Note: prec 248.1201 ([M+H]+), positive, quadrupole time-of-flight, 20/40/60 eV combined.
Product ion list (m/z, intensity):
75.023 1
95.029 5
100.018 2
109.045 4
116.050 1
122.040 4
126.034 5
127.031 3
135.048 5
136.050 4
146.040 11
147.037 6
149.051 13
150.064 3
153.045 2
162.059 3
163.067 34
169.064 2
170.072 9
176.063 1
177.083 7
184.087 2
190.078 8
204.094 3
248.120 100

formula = C13H14FN3O
smiles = CC1CN(c2ncnc3cccc(F)c23)CCO1
